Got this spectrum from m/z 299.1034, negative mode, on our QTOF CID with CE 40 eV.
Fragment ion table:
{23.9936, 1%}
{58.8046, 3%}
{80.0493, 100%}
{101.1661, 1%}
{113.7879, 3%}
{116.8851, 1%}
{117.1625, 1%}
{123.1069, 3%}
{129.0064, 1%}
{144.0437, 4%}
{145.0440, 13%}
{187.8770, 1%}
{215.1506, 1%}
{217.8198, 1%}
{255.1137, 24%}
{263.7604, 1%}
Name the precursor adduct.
[M-H]-
What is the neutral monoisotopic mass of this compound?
300.1110
Give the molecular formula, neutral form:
C16H16N2O4
From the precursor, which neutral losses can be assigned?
CO2 (carbon dioxide) to 255.1137
Which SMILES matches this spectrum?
c12cc(C(NC(=O)c3cccn3C)C(=O)O)ccc1OCC2
State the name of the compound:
2-(2,3-dihydro-1-benzofuran-5-yl)-2-[(1-methyl-1H-pyrrol-2-yl)formamido]acetic acid
